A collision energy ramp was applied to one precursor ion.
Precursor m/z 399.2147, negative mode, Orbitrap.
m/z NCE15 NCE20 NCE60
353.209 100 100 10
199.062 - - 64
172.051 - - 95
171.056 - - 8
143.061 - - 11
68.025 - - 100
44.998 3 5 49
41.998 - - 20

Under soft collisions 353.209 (C19H25N6O-) leads; under hard collisions 68.025 (C2H2N3-) leads.
How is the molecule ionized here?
[M+HCOO]-
Exercise: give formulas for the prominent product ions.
353.209 C19H25N6O-, 199.062 C10H7N4O-, 143.061 C9H7N2-, 68.025 C2H2N3-, 41.998 CNO-
Formula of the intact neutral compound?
C19H26N6O
Structure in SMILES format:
c1c(Cn2cncn2)cccc1NC(=O)N1CCCC(N2CCCC2)C1
